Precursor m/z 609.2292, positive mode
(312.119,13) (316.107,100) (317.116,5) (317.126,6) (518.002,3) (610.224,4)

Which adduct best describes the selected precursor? [2M+Na]+
Theoretical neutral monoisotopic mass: 293.1198
Which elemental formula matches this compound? C14H19N3O2S
Number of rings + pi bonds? 7
Which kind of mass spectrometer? Bruker timsTOF Pro 2
Energy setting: 20 eV
CCS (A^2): 221.4
